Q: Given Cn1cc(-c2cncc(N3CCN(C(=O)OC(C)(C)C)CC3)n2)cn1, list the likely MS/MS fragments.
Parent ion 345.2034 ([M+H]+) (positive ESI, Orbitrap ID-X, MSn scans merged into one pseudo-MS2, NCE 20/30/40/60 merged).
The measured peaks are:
109.0760 ... 5
132.0555 ... 7
161.0821 ... 11
162.0900 ... 8
202.1087 ... 36
245.1510 ... 62
289.1411 ... 100
345.2036 ... 18
